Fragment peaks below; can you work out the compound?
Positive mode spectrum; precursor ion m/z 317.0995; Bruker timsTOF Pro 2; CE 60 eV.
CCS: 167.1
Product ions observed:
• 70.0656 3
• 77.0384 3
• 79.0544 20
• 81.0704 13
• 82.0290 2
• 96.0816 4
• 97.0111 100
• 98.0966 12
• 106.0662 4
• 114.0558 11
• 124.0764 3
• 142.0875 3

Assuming [M+H]+, what neutral mass results? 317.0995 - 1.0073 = 316.0922 Da.
63 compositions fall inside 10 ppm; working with C13H20N2O3S2 (+2.2 ppm; RDBE 5).
Can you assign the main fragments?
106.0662 C7H8N+, loss of C6H13NO3S2
98.0966 C6H12N+, loss of C7H9NO3S2
97.0111 C5H5S+, loss of C8H16N2O3S
96.0816 C6H10N+, loss of C7H11NO3S2
81.0704 C6H9+, loss of C7H12N2O3S2
79.0544 C6H7+, loss of C7H14N2O3S2
77.0384 C6H5+, loss of C7H16N2O3S2
70.0656 C4H8N+, loss of C9H13NO3S2
Result: 4-methanesulfonyl-N-[(thiophen-2-yl)methyl]azepane-1-carboxamide | C13H20N2O3S2 | O=S(C)(=O)C1CCCN(C(=O)NCc2cccs2)CC1
